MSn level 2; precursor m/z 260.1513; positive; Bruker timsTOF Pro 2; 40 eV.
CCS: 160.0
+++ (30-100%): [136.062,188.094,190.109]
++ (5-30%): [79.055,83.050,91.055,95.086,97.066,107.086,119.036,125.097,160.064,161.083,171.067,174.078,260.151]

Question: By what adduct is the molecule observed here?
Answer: [M+H]+
Question: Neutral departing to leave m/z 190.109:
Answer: C4H6O
Question: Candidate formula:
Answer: C13H17N5O
Question: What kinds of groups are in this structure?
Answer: aniline nitrogen, pyrazole, pyrimidine
Question: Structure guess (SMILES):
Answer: CC1(C)C(Nc2ncnc3[nH]ncc23)C2CCOC21
